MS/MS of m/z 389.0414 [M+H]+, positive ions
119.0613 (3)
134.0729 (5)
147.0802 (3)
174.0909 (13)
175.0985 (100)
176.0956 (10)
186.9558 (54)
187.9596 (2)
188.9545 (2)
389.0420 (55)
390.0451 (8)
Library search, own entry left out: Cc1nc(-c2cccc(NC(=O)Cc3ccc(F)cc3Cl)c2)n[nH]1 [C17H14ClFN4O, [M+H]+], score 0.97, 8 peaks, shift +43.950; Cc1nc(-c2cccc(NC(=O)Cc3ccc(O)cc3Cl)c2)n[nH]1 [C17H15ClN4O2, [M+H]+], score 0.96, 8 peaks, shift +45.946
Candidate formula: C17H14BrFN4O
Key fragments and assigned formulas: 186.9558 C7H5BrF+
Name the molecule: 2-(2-bromo-4-fluorophenyl)-N-[3-(5-methyl-1H-1,2,4-triazol-3-yl)phenyl]acetamide
Translate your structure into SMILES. Cc1nc(-c2cccc(NC(=O)Cc3ccc(F)cc3Br)c2)n[nH]1
Instrument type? Bruker timsTOF Pro 2
Which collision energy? 40 eV
Collision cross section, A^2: 189.1
